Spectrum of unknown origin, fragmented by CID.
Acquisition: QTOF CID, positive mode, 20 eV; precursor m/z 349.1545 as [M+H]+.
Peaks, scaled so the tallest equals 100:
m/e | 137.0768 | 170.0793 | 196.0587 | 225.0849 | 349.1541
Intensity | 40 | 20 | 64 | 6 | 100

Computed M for [M+H]+: 349.1545 - 1.0073 = 348.1472
formula_candidates=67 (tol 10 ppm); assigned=C16H20F4N2O2; error=+3.3 ppm; rdbe=6
How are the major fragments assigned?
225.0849 C8H12F3N2O2+, loss of C8H9F
196.0587 C7H9F3NO2+, loss of C9H12FN
170.0793 C6H11F3NO+, loss of C10H10FNO
137.0768 C6H11F2O+, loss of C10H10F2N2O
Pieces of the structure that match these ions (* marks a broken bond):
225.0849 *CNC(=O)N1CCC(O)(C(F)(F)F)CC1
196.0587 *C(=O)N1CCC(O)(C(F)(F)F)CC1
170.0793 *N1CCC(O)(C(F)(F)F)CC1
The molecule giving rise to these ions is Cc1cc(CNC(=O)N2CCC(O)(C(F)(F)F)CC2)cc(C)c1F (C16H20F4N2O2).
